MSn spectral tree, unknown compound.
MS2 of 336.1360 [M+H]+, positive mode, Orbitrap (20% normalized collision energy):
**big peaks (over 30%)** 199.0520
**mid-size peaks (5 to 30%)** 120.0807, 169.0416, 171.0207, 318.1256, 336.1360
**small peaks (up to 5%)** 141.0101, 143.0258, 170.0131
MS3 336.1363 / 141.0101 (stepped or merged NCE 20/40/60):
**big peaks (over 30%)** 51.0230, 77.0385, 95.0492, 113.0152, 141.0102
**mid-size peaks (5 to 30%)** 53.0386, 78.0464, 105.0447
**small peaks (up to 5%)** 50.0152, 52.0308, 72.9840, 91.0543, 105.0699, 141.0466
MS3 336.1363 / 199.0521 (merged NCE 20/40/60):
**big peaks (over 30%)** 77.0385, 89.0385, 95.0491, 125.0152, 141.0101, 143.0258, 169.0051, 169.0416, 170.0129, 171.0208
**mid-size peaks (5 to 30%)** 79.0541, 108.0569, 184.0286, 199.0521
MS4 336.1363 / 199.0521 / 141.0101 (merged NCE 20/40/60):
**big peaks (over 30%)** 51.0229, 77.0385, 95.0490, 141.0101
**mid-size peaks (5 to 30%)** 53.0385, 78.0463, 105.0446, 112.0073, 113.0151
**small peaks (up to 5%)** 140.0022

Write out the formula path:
C18H23ClNO3+, minus C11H17NO2 gives C7H6ClO+
C18H23ClNO3+, minus C8H11NO gives C10H12ClO2+, minus C3H6O gives C7H6ClO+
What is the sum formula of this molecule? C18H22ClNO3
Which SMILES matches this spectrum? CCOc1c(CNCC(O)c2ccccc2)cc(Cl)cc1OC
